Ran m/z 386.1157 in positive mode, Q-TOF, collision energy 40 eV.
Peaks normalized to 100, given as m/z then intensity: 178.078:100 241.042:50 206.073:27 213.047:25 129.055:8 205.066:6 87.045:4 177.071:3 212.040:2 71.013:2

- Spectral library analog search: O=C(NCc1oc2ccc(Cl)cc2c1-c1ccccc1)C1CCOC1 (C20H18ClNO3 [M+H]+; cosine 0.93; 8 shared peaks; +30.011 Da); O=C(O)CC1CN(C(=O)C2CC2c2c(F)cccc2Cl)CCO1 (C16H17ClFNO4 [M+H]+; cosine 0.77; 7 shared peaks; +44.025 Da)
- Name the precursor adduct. [M+H]+
- Which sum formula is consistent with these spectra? C21H20ClNO4
- MS2 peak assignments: 241.042 C15H10ClO+, 213.047 C14H10Cl+, 178.078 C14H10+
- Which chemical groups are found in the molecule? amide, benzene ring, furan, aryl chloride
- Structural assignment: O=C(CC1OCCCO1)NCc1oc2ccc(Cl)cc2c1-c1ccccc1
- Proposed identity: N-[(5-chloro-3-phenyl-1-benzofuran-2-yl)methyl]-2-(1,3-dioxan-2-yl)acetamide
